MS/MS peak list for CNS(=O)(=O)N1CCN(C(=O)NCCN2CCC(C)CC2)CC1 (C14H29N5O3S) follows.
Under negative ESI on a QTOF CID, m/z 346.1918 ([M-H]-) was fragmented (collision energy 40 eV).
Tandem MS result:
92.989	21	CH3NO2S-
93.998	9	CH4NO2S-
109.007	9	CH5N2O2S-
178.066	100	C5H12N3O2S-
Collision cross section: 185.7
